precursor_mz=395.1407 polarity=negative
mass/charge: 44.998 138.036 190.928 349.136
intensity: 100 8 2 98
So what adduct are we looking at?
[M+HCOO]-
Neutral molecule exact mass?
350.1431
Assigned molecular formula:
C21H19FN2O2
Characteristic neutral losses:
CH2O2 (formic acid from the adduct) to 349.136
Report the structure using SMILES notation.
c1ccc(C(=O)NCC(c2ccco2)N2CCc3ccccc32)cc1F
Instrument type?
Orbitrap ID-X
Energy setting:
20% (normalized)
